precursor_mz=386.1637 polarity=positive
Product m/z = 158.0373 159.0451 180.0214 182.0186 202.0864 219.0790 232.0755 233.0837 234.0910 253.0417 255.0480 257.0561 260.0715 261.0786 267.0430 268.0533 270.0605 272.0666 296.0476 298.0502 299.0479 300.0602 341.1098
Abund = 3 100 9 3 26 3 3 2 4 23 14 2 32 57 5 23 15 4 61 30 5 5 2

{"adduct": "[M+H]+", "neutral_mass": "385.1557", "formula": "C21H24ClN3O2", "fragments": "296.0476 C17H11ClNO2+, 268.0533 C16H11ClNO+, 260.0715 C17H10NO2+, 202.0864 C12H12NO2+, 180.0214 C9H7ClNO+, 159.0451 C10H7O2+", "smiles": "CN(C)Cc1ccc(NC(=O)c2oc3ccccc3c2CN(C)C)cc1Cl", "instrument": "Bruker timsTOF Pro 2", "collision_energy": "40 eV", "ccs": "204.0"}
